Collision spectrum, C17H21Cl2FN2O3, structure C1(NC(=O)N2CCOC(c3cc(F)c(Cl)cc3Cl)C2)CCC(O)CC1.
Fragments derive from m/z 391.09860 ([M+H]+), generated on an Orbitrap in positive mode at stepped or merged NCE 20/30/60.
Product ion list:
81.06980 12 "C6H9+"
135.04791 8
155.00588 6 "C8H5ClF+"
161.06363 4
171.02475 5
176.96710 9 "C7H4Cl2F+"
180.01387 5 "C10H6ClF+"
182.01695 14 "C9H6ClFN+"
190.98268 4 "C8H6Cl2F+"
196.03247 8 "C10H8ClFN+"
197.04036 6
205.99369 8 "C8H7Cl2FN+"
232.00923 7 "C10H9Cl2FN+"
250.01942 100 "C10H11Cl2FNO+"
293.02547 4 "C11H12Cl2FN2O2+"
391.09807 17 "C17H22Cl2FN2O3+"
